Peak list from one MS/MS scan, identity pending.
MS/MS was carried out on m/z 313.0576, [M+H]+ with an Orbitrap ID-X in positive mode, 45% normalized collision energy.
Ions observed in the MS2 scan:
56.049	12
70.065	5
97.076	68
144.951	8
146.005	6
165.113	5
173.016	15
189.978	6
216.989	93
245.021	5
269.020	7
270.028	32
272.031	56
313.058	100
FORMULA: C15H12N4S2
SMILES: Cc1cc(C)n(-c2ncnc3scc(-c4cccs4)c23)n1
